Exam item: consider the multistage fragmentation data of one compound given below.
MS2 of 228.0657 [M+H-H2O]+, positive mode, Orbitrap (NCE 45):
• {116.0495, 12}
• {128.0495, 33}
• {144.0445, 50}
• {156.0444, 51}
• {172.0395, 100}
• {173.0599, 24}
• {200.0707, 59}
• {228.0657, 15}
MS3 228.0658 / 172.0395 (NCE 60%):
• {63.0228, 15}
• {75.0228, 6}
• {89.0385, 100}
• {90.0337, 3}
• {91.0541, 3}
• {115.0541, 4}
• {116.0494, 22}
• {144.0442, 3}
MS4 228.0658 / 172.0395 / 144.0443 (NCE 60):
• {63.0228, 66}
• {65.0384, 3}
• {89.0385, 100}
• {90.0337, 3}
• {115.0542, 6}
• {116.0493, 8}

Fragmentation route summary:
C13H10NO3+, minus C3H4O gives C10H6NO2+, minus CO gives C9H6NO+
{"formula": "C13H11NO4", "smiles": "O=C(O)c1c[nH]cc1-c1ccc2c(c1)OCCO2"}
